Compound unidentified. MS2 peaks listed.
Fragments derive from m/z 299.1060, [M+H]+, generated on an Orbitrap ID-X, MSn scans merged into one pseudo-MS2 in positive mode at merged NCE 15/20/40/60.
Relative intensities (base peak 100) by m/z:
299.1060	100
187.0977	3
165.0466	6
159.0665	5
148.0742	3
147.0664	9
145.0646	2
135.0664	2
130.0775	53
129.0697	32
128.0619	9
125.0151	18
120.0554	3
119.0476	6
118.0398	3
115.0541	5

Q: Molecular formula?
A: C16H15ClN4
Q: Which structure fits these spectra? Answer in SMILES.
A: Clc1ccc(C2CCCN2c2ncnc3[nH]ccc23)cc1
